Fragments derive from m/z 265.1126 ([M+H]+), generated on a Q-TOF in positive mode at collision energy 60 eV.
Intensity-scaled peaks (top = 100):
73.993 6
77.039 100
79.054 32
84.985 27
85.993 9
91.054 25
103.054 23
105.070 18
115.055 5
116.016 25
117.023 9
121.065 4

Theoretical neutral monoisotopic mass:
264.1045
Ion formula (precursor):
C12H17N4OS+
Identify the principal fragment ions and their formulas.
84.985 C2HN2S+, 79.054 C6H7+, 77.039 C6H5+
What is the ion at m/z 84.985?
C2HN2S+
What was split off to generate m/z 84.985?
C10H16N2O
Any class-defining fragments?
77.039 = phenyl
Candidate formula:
C12H16N4OS
Q: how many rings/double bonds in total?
7
What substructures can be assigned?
aniline nitrogen, thioether, benzene ring
What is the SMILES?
Cc1cccc(C)c1OCCSc1nnc(N)[nH]1
